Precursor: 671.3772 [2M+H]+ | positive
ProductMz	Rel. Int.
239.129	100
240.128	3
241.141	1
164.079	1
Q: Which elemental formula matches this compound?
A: C18H21N7
Q: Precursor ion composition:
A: C36H43N14+
Q: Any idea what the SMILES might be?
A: CCc1nncn1CCNc1nc(-c2cccnc2)nc2c1CCC2
Q: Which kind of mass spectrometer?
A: Bruker timsTOF Pro 2
Q: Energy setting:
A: 60 eV
Q: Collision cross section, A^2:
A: 255.9
